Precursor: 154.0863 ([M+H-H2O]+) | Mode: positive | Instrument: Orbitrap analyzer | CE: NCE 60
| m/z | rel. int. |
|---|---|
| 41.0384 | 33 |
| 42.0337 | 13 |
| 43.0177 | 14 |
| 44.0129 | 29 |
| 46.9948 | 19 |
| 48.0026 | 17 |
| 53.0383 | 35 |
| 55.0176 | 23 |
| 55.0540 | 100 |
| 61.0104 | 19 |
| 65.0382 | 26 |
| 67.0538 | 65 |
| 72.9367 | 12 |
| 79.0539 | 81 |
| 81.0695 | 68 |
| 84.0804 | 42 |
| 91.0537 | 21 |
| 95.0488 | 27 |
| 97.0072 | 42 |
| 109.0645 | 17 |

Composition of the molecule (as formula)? C8H13NO3
Write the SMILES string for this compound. CC1(CCC(=O)O)CCC(=O)N1
Proper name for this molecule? 3-(2-methyl-5-oxopyrrolidin-2-yl)propanoic acid
